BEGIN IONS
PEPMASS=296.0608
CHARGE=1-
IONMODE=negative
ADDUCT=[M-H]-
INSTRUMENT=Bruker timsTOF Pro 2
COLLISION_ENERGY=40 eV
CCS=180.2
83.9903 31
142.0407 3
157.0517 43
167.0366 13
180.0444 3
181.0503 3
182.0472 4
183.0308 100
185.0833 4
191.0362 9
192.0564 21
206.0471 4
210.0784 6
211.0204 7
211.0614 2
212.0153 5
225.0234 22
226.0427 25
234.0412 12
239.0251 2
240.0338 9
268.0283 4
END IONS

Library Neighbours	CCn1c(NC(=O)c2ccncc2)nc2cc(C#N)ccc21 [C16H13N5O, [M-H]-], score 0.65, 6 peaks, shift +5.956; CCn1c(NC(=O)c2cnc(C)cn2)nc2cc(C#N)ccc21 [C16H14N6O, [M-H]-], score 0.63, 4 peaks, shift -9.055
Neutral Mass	297.0684
Candidate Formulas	C14H11N5OS (-1.2 ppm), C8H16ClF4N3S (-3.0 ppm), C15H12N3O2P (+4.6 ppm); 43 CHNOPSFCl formulas within 10 ppm
Formula	C14H11N5OS
Fragments	268.0283 C12H6N5OS-, 240.0338 C11H6N5S-, 225.0234 C11H5N4S-, 185.0833 C10H9N4-, 183.0308 C9H3N4O-, 167.0366 C9H3N4-, 157.0517 C8H5N4-, 83.9903 C3H2NS-
Smiles	CCn1c(NC(=O)c2cscn2)nc2cc(C#N)ccc21
